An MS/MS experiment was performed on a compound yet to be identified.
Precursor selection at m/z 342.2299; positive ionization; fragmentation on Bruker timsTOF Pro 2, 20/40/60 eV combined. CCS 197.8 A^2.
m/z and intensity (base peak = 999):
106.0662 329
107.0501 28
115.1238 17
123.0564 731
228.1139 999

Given [M+H]+, one obtains M = 342.2299 - 1.0073 = 341.2226 Da.
Exam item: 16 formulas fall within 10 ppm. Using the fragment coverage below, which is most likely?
C16H28FN5O2 -0.2 ppm, 100%
C11H29ClFN9 +2.3 ppm, 84%
C19H27N5O +3.1 ppm, 100%
Tie-break: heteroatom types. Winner C19H27N5O (+3.1 ppm, RDBE 9); runner-up C16H28FN5O2 needs more element kinds.
Reading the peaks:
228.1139 C13H14N3O+, loss of C6H14N2
123.0564 C6H7N2O+, loss of C13H21N3
106.0662 C7H8N+, loss of C12H20N4O
Taken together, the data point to CCc1cc(C(=O)Nc2ccc(CN3CCN(CC)CC3)cc2)[nH]n1 (C19H27N5O).
